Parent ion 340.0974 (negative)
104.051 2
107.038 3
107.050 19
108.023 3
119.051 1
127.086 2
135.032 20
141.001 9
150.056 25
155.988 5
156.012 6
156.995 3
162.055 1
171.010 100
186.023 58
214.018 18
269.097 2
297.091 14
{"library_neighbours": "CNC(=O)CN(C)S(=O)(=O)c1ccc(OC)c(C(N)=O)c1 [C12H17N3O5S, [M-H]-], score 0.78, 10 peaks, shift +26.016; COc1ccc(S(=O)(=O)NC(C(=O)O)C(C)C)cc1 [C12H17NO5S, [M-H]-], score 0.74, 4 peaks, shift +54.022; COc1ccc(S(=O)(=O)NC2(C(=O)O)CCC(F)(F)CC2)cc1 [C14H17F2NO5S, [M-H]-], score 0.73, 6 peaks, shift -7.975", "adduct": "[M-H]-", "formula": "C14H19N3O5S", "precursor_ion": "C14H18N3O5S-", "smiles": "COc1ccc(S(=O)(=O)NC2CCCCNC2=O)cc1C(N)=O", "name": "2-methoxy-5-[(2-oxoazepan-3-yl)sulfamoyl]benzamide", "instrument": "Bruker timsTOF Pro 2", "collision_energy": "40 eV", "ccs": "174.8"}
